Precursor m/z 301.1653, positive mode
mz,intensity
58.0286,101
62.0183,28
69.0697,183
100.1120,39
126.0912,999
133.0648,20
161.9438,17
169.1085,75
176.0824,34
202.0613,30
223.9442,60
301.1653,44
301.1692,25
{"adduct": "[M+H]+", "formula": "C16H20N4O2", "smiles": "CN(C(=O)NCc1noc(-c2ccccc2)n1)C1CCCC1", "instrument": "Orbitrap ID-X", "collision_energy": "20% (normalized)"}
